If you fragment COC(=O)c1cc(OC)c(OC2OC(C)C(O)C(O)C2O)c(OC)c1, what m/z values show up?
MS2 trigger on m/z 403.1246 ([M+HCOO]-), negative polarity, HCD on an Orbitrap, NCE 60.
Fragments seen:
44.9978	100	CHO2-
181.0137	6
196.0371	5	C9H8O5-
